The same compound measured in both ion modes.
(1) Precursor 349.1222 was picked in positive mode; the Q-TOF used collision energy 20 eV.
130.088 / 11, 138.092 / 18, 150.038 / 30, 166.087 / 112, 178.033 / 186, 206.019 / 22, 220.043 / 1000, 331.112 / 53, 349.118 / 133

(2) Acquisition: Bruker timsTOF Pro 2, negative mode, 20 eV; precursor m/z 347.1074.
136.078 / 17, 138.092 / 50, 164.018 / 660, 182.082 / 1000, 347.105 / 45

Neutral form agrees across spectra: 348.1149 from 349.1222 as [M+H]+; 348.1147 from 347.1074 as [M-H]-.
Q: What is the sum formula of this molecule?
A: C17H20N2O4S
Q: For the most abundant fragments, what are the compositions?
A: from the [M+H]+ precursor, 331.112 C17H19N2O3S+, 220.043 C11H10NO2S+, 178.033 C9H8NOS+, 166.087 C9H12NO2+, 150.038 C8H8NS+
Q: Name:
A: 1-[3-(3-oxo-3,4-dihydro-2H-1,4-benzothiazin-4-yl)propanoyl]piperidine-2-carboxylic acid
Q: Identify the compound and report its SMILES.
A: O=C(O)C1CCCCN1C(=O)CCN1C(=O)CSc2ccccc21
